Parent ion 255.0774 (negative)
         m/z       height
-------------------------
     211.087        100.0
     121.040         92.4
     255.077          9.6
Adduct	[M-H]-
Candidate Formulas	C14H12N2O3 (-0.5 ppm), C11H16ClF3O (+1.9 ppm), C9H15F3N2OS (-4.1 ppm), C9H21ClN2S2 (+4.7 ppm), C11H13FN2O4 (-4.9 ppm); 14 CHNOPSFCl formulas within 5 ppm
Formula	C14H12N2O3
Fragments	211.087 C13H11N2O-; 121.040 C6H5N2O-
Neutral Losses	CO2 (carbon dioxide) to 211.087
Smiles	O=C(O)c1cccc(CNC(=O)c2ccccn2)c1
Instrument	Orbitrap ID-X
Collision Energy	30% (normalized)
